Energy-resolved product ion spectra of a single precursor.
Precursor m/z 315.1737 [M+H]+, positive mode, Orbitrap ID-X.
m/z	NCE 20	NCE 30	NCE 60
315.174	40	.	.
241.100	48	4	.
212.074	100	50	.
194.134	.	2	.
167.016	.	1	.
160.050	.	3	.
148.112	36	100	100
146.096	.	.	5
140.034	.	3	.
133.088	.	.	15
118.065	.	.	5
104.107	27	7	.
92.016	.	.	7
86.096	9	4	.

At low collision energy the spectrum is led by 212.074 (C10H14NO2S+); at high energy, 148.112 (C10H14N+) takes over.
Fragments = 241.100 C11H17N2O2S+; 212.074 C10H14NO2S+; 148.112 C10H14N+; 133.088 C9H11N+; 104.107 C5H14NO+
Formula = C15H26N2O3S
Smiles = CC(NCCC(C)(C)O)c1ccc(S(=O)(=O)N(C)C)cc1
